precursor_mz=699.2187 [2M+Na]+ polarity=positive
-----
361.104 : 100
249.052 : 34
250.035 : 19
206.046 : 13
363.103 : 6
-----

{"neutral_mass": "338.1146", "formula": "C15H19ClN4O3", "fragments": "250.035 C9H10ClN3NaO2+", "smiles": "c1(N2CCCC2)ncc(Cl)c(C(=O)NC(C)(C(=O)O)C2CC2)n1", "instrument": "Bruker timsTOF Pro 2", "collision_energy": "40 eV", "ccs": "264.6"}
